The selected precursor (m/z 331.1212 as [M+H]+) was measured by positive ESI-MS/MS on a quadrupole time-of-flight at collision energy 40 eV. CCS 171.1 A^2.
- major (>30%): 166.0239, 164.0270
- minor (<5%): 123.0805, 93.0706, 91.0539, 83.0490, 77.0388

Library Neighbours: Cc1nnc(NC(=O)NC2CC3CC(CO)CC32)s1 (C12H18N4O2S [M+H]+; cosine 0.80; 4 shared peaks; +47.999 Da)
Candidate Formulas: C18H19ClN2O2 (+1.3 ppm), C13H24F2O3S2 (+1.3 ppm), C24H14N2 (-5.4 ppm), C9H12F2N10O2 (+8.0 ppm); 66 CHNOPSFCl formulas within 10 ppm
Formula: C18H19ClN2O2
Diagnostic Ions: 77.0388 = phenyl
Rdbe: 10
Groups: amide; benzene ring; indole; aryl chloride; alkyne
Smiles: C#CC(NC(=O)Cc1c[nH]c2cccc(Cl)c12)C1CCOCC1
